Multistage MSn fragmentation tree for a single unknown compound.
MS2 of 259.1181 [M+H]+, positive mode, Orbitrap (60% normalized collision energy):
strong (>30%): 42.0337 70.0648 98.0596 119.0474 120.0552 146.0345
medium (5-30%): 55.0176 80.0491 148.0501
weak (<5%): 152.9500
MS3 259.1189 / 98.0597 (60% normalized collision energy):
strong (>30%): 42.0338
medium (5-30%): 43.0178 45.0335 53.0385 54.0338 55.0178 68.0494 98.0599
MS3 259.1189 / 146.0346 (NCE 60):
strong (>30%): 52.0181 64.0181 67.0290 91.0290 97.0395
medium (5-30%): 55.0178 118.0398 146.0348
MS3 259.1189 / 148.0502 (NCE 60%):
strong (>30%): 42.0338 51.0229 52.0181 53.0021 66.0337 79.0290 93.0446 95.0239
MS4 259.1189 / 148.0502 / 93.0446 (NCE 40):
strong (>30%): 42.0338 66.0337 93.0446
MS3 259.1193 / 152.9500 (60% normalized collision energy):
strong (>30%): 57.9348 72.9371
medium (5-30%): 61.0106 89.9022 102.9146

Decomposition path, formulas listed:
C13H15N4O2+, minus C8H7N3O gives C5H8NO+
C13H15N4O2+, minus C6H11NO gives C7H4N3O+
C13H15N4O2+, minus C6H9NO gives C7H6N3O+, minus C2HNO gives C5H5N2+
{"formula": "C13H14N4O2", "smiles": "O=C(c1cnn2ccncc12)N1CCOCC12CC2"}
